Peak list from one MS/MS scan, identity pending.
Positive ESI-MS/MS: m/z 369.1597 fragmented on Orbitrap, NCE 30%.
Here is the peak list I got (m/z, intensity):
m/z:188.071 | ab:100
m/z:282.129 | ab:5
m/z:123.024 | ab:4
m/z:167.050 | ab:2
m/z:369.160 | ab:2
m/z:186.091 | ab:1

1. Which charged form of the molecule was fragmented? [M+H]+
2. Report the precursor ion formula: C21H22FN2O3+
3. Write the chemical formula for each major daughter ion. 282.129 C18H17FNO+; 188.071 C11H10NO2+; 123.024 C7H4FO+
4. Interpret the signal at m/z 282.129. C18H17FNO+
5. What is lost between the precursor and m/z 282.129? C3H5NO2
6. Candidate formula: C21H21FN2O3
7. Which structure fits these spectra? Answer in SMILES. C1(=O)CCCc2cc(C(=O)N3CCOC(c4ccc(F)cc4)C3)ccc2N1
